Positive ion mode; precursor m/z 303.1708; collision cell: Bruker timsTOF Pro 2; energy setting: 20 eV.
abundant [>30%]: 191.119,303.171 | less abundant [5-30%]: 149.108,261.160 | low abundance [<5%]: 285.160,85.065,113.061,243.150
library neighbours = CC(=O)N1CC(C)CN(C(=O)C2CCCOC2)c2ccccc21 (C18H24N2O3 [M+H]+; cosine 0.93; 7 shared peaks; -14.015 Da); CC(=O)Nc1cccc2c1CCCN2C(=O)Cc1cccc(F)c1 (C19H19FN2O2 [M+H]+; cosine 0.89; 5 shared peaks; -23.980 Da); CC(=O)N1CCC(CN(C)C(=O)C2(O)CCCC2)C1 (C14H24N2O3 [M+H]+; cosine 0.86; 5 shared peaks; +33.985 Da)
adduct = [M+H]+
candidate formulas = C12H25F3N2OS (-1.5 ppm), C17H22N2O3 (+1.6 ppm), C14H23FN2O4 (-2.2 ppm), C15H21F3N2O (+9.7 ppm); 21 CHNOPSFCl formulas within 10 ppm
formula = C17H22N2O3
fragments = 285.160 C17H21N2O2+, 261.160 C15H21N2O2+, 191.119 C11H15N2O+, 149.108 C9H13N2+, 85.065 C5H9O+
groups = amide; benzene ring
smiles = CC(=O)N1CCCN(C(=O)C2CCCOC2)c2ccccc21
